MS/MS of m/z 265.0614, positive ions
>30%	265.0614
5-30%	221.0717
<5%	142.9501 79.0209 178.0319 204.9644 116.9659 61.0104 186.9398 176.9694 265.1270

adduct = [M+Na]+
formula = C10H14N2O3S
fragments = 221.0717 C9H14N2NaOS+; 178.0319 C9H8NOS+
neutral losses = CO2 (carbon dioxide) to 221.0717
smiles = C(=O)(O)Cc1csc(NC(=O)C(C)(C)C)n1
instrument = Orbitrap ID-X
collision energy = NCE 20/30/60 merged
